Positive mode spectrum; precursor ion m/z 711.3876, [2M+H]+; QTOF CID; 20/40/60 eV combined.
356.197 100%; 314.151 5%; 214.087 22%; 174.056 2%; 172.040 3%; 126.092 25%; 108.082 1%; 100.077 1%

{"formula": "C20H25N3O3", "fragments": "356.197 C20H26N3O3+; 314.151 C17H20N3O3+; 214.087 C13H12NO2+; 126.092 C7H12NO+", "smiles": "CCCOc1nc2ccccc2cc1C(=O)N1CC(N2CCC(O)C2)C1"}
